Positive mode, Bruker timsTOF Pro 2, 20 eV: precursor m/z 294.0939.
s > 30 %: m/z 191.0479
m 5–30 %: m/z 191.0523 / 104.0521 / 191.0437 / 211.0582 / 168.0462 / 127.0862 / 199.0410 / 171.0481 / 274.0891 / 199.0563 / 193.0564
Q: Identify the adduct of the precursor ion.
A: [M+H]+
Q: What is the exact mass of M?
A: 293.0868
Q: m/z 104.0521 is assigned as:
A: C4H10NS+
Q: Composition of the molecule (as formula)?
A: C10H19N3O3S2
Q: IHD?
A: 3
Q: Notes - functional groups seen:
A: sulfonamide; urea; thioether
Q: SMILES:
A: O=C(NCCS(=O)(=O)N1CCSCC1)NC1CC1
